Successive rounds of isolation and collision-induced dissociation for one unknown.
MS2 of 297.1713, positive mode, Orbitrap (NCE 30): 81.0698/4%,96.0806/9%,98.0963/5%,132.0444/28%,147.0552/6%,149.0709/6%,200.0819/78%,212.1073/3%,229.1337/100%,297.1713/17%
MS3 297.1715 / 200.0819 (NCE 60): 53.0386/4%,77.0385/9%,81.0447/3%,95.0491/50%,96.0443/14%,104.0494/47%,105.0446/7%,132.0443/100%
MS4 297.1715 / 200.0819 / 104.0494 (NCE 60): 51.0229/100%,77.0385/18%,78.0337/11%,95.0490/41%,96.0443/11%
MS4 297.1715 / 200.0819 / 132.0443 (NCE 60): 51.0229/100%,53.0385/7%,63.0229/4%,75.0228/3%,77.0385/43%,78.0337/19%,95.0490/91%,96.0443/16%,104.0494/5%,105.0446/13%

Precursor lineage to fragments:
C17H21N4O+, minus C6H11N gives C11H10N3O+, minus C4H4N2O gives C7H6N+
C17H21N4O+, minus C6H11N gives C11H10N3O+, minus C3H4N2 gives C8H6NO+
{"adduct": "[M+H]+", "formula": "C17H20N4O", "smiles": "O=C(Nc1cccc(Cn2ccnc2)c1)N1C2CCC1CC2"}
